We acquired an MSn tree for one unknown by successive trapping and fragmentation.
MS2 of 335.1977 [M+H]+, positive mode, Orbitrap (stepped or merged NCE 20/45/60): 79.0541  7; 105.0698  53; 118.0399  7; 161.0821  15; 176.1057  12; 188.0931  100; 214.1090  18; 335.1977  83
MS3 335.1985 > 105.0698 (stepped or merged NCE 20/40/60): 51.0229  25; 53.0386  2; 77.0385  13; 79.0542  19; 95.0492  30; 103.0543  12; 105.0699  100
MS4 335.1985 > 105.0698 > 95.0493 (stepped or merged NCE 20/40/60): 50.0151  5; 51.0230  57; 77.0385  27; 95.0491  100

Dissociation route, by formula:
C19H23N6+ -(C11H14N6)-> C8H9+
{"formula": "C19H22N6", "smiles": "c1ccc(CCN2CCN(c3cc(-n4ccnc4)ncn3)CC2)cc1"}
